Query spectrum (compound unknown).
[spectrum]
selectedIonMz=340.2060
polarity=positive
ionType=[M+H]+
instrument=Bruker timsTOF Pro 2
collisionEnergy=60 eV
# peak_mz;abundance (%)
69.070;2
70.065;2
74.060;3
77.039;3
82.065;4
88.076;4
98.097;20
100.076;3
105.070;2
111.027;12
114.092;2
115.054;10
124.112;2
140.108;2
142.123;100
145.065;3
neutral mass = 339.1980
formula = C17H29N3O2S
rdbe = 5
name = 2-({[1-(2-hydroxyethyl)piperidin-4-yl]methyl}(methyl)amino)-N-[1-(thiophen-2-yl)ethyl]acetamide
smiles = C(C(=O)NC(C)c1cccs1)N(C)CC1CCN(CCO)CC1
